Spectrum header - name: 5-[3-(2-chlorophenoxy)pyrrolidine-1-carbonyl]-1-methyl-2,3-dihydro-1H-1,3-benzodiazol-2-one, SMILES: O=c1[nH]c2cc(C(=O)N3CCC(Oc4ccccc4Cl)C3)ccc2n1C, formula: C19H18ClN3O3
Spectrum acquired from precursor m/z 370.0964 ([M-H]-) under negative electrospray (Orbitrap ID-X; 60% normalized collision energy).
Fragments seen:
41.9982;9 [CNO-]
126.9955;100 [C6H4ClO-]
146.0485;87
147.0563;29 [C8H7N2O-]
149.0355;31
162.0433;4
175.0512;4 [C9H7N2O2-]
186.0673;5 [C10H8N3O-]
202.0621;12 [C10H8N3O2-]
227.0701;9
240.0780;4 [C13H10N3O2-]
242.0936;75 [C13H12N3O2-]
